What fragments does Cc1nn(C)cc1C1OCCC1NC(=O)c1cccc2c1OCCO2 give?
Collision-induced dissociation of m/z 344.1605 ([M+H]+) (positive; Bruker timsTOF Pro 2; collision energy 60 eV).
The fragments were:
- 30-100%: 107.013 [C6H3O2+], 163.040 [C9H7O3+]
- 5-30%: 77.039 [C6H5+], 79.054 [C6H7+], 107.049 [C7H7O+], 121.029 [C7H5O2+], 135.045 [C8H7O2+], 137.024 [C7H5O3+]
- 0-5%: 79.018 [C5H3O+], 91.018 [C6H3O+], 93.034 [C6H5O+], 109.076 [C6H9N2+]
Collision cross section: 185.7
